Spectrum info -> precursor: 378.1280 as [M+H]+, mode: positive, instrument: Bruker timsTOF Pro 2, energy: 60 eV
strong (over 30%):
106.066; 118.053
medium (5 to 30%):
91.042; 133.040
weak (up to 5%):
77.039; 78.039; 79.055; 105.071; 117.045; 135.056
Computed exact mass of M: 377.1198. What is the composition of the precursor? C21H20N3O2S+. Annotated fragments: 118.053 C7H6N2+, 106.066 C7H8N+, 91.042 C6H5N+. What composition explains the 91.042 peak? C6H5N+. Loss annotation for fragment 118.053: C14H14NO2S. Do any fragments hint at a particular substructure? 77.039 = phenyl. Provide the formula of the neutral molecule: C21H19N3O2S. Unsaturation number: 14. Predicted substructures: aniline nitrogen, sulfonamide, benzene ring, pyridine. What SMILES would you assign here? O=S(=O)(c1c[nH]c2ncccc12)N(CCc1ccccc1)c1ccccc1. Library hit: N-phenyl-N-(2-phenylethyl)-1H-pyrrolo[2,3-b]pyridine-3-sulfonamide.
